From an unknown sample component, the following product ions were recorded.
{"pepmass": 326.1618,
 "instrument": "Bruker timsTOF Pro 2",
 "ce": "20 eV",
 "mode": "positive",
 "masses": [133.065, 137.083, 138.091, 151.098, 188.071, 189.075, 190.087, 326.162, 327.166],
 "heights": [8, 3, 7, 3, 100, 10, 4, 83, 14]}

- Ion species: [M+H]+
- What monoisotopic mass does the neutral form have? 325.1539
- What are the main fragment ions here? 190.087 C11H12NO2+, 188.071 C11H10NO2+, 137.083 C6H9N4+
- What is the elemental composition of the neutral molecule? C17H19N5O2
- how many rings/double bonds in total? 11
- Which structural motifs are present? methoxy; tertiary amine; benzene ring
- Please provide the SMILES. c1(-c2ccc(OC)cc2)cnc(CN2CCn3c(C)nnc3C2)o1
- So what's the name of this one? 5-(4-methoxyphenyl)-2-({3-methyl-5H,6H,7H,8H-[1,2,4]triazolo[4,3-a]pyrazin-7-yl}methyl)-1,3-oxazole
